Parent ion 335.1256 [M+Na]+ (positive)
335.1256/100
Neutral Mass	312.1362
Formula	C19H20O4
Instrument	Orbitrap ID-X
Collision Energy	NCE 20/30/60 merged
